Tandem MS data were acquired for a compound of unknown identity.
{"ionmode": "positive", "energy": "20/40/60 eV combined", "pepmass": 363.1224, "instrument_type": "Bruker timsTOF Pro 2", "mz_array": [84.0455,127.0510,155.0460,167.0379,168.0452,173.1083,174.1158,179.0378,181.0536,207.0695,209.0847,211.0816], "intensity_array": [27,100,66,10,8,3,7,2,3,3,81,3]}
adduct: [M+H]+
precursor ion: C17H20ClN4O3+
formula: C17H19ClN4O3
groups: amide; imide; aniline nitrogen; urea; benzene ring; aryl chloride
smiles: O=C1CCN(CC(=O)N2CCN(C3CC3)c3cc(Cl)ccc32)C(=O)N1
